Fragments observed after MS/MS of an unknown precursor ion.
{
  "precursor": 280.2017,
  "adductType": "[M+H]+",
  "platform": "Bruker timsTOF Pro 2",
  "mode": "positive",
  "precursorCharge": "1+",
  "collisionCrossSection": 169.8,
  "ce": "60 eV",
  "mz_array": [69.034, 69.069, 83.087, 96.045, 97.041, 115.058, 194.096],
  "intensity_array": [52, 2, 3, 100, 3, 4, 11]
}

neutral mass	279.1947
precursor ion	C15H26N3O2+
fragments	96.045 C5H6NO+, 83.087 C6H11+, 69.034 C4H5O+
formula	C15H25N3O2
rdbe	5
groups	urea
smiles	Cc1ocnc1CNC(=O)NC1CCCCC1C(C)C
